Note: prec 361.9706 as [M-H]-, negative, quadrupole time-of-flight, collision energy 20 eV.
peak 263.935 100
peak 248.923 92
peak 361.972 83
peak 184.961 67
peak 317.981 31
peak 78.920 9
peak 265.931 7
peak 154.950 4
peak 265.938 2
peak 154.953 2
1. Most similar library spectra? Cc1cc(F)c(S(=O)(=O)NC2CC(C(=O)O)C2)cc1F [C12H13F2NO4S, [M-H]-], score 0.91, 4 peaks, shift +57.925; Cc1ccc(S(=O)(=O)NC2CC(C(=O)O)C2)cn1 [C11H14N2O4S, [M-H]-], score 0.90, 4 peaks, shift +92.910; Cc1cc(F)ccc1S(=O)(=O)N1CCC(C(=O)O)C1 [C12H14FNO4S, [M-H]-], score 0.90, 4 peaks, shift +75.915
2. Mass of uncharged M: 362.9776
3. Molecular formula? C12H14BrNO5S
4. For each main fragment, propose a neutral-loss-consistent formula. 263.935 C7H7BrNO3S-; 248.923 C7H6BrO3S-; 184.961 C7H6BrO-
5. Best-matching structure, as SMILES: C(=O)(O)C1CC(NS(=O)(=O)c2cc(Br)ccc2OC)C1
